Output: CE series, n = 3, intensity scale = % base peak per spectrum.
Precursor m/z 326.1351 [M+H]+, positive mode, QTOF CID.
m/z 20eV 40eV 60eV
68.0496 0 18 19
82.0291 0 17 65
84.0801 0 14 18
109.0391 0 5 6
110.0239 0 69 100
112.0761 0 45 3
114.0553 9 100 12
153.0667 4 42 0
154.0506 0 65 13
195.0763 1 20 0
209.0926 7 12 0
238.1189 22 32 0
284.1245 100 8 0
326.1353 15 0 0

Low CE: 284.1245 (C12H18N3O5+) most intense. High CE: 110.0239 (C5H4NO2+) most intense.
1. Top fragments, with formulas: 284.1245 C12H18N3O5+, 238.1189 C11H16N3O3+, 209.0926 C10H13N2O3+, 195.0763 C9H11N2O3+, 154.0506 C7H8NO3+, 153.0667 C7H9N2O2+, 114.0553 C5H8NO2+, 112.0761 C6H10NO+
2. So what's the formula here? C14H19N3O6
3. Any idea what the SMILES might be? CC(=O)N(CC(=O)O)CC1CN(C(=O)c2cc(C)no2)CCO1
